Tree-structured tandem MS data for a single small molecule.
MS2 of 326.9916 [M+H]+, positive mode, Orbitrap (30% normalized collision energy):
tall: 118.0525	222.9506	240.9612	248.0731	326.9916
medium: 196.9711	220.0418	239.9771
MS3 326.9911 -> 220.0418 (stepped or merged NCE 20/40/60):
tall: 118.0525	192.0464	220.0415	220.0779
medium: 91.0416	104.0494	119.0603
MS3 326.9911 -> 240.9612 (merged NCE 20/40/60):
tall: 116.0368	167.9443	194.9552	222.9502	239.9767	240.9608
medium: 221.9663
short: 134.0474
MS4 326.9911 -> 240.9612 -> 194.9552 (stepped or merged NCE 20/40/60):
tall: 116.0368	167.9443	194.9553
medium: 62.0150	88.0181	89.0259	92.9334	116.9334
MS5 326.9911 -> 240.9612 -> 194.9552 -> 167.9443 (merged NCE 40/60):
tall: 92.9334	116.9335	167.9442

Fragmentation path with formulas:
C11H12BrN4OS+ -(C2H4Br)-> C9H8N4OS+
1. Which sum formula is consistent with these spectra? C11H11BrN4OS
2. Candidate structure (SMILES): CCSc1nc(=O)c(-c2cc(Br)ccc2N)n[nH]1
